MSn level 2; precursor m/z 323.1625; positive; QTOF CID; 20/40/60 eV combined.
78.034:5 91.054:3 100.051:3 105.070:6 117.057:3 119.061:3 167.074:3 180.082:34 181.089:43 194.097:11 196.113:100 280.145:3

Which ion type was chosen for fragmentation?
[M+H]+
What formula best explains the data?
C17H18N6O
Structure, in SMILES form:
c1cc(CC(NC(=O)Cn2cnnn2)c2ccccn2)ccc1C
